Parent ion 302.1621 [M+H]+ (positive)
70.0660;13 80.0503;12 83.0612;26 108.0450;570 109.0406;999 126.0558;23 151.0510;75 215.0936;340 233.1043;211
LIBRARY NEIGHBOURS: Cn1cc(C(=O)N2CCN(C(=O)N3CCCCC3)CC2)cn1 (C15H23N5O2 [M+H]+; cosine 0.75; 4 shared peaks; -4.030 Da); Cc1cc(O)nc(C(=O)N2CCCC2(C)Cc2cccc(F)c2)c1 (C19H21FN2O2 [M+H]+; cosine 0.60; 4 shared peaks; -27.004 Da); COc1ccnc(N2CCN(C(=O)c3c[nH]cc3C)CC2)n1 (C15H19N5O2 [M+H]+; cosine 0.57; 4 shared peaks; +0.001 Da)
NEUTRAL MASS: 301.1539
FORMULA: C15H19N5O2
SMILES: Cn1nccc1C(=O)NCc1cc(OC2CCNC2)ccn1
INSTRUMENT: Bruker timsTOF Pro 2
COLLISION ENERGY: 40 eV
CCS: 178.3
